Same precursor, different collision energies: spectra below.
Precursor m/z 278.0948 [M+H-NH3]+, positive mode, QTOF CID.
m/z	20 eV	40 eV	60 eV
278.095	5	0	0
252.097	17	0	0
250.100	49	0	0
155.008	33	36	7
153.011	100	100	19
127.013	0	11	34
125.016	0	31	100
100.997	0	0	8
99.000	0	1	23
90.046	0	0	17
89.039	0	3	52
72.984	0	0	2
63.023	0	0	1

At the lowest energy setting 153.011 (C8H6ClO+) is the base peak; at the highest, 125.016 (C7H6Cl+) is.
FRAGMENTS: 250.100 C14H17ClNO+; 153.011 C8H6ClO+; 125.016 C7H6Cl+; 90.046 C7H6+; 89.039 C7H5+
FORMULA: C15H19ClN2O2
SMILES: Cc1cccc(C(=O)N(C)C2(C(N)=O)CCCC2)c1Cl
